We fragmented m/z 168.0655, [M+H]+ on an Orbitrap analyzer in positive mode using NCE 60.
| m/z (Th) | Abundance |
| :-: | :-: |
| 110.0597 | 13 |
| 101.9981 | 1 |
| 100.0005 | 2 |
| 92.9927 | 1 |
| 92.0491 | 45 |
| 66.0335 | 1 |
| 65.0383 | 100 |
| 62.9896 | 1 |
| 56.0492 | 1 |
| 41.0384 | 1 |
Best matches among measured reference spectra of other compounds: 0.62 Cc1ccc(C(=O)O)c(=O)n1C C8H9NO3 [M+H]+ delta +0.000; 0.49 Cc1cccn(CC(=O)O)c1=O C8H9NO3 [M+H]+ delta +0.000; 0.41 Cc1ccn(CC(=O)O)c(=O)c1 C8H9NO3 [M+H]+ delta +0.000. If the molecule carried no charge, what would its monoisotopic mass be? 167.0582. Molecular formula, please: C8H9NO3. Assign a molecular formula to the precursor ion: C8H10NO3+. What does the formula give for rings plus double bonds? 5. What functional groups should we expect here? carboxylic acid, methoxy, pyridine. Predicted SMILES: COc1cc(C)cnc1C(=O)O.
